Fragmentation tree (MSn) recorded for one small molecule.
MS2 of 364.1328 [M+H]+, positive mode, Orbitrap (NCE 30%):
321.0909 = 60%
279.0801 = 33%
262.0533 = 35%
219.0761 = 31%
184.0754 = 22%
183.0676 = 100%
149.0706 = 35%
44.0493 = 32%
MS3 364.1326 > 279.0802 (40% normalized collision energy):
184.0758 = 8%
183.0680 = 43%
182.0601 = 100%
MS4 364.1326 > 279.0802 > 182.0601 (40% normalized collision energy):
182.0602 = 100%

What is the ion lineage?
C17H22N3O4S+ -(C4H7NO)-> C13H15N2O3S+ -(CH7NO2S)-> C12H8NO+
Molecular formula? C17H21N3O4S. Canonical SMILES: CC(N)CC(=O)NCc1cccnc1Oc1cccc(S(C)(=O)=O)c1.
